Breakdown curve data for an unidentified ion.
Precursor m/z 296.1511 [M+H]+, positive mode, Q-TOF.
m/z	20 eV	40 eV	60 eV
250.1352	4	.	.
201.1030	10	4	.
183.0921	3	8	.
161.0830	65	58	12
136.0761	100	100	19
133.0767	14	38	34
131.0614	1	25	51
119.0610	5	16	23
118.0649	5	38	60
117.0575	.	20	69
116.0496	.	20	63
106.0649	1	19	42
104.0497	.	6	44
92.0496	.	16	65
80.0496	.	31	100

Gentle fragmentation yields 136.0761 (C8H10NO+) as the main ion, while stronger fragmentation makes 80.0496 (C5H6N+) the main ion.
Give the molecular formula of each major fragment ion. 161.0830 C8H9N4+, 136.0761 C8H10NO+, 133.0767 C8H9N2+, 131.0614 C8H7N2+, 118.0649 C8H8N+, 117.0575 C8H7N+, 116.0496 C8H6N+, 106.0649 C7H8N+. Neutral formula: C16H17N5O. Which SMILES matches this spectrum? O=C(CCCn1cccc1)Nc1ccccc1-n1ccnn1.
